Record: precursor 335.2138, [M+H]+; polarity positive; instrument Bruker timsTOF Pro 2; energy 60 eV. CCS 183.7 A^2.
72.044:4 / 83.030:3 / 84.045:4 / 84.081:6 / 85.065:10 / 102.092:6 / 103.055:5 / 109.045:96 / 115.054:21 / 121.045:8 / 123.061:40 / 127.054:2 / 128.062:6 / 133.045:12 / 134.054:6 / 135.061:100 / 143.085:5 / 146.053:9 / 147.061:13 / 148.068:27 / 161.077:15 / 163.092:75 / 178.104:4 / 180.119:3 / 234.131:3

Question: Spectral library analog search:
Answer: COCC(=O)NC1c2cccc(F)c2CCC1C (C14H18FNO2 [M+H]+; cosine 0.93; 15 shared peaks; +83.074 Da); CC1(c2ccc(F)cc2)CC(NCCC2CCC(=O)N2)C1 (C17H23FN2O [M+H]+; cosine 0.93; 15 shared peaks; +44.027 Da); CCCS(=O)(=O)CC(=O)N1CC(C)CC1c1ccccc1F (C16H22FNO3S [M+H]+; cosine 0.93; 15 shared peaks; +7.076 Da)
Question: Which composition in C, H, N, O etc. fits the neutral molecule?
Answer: C19H27FN2O2
Question: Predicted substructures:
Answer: amide, benzene ring, pyrrolidine, aryl fluoride
Question: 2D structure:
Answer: CC(C)CC(=O)NCCC(=O)N1CCC(C)C1c1cccc(F)c1
